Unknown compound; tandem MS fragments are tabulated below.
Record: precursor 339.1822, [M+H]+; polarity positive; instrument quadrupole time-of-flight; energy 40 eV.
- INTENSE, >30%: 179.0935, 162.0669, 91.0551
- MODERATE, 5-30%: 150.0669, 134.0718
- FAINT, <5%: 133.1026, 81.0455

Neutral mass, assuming [M+H]+: 339.1822 - 1.0073 = 338.1749 Da.
Elemental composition C19H22N4O2 (+1.9 ppm, RDBE 11), picked from 39 formulas within 10 ppm.
Candidate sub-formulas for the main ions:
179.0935 C8H11N4O+, loss of C11H12O
162.0669 C8H8N3O+, loss of C11H15NO
150.0669 C7H8N3O+, loss of C12H15NO
134.0718 C7H8N3+, loss of C12H15NO2
91.0551 C7H7+, loss of C12H16N4O2; benzyl/tropylium
Substructure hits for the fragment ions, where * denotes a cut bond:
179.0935 *NCCc1nnc(-c2ccco2)[nH]1
162.0669 *CCc1nnc(-c2ccco2)[nH]1
150.0669 *Cc1nnc(-c2ccco2)[nH]1
91.0551 *C(*)c1ccccc1
Assigned: N-{2-[5-(furan-2-yl)-4H-1,2,4-triazol-3-yl]ethyl}-2-phenylpentanamide / C19H22N4O2 / CCCC(C(=O)NCCc1nnc(-c2ccco2)[nH]1)c1ccccc1
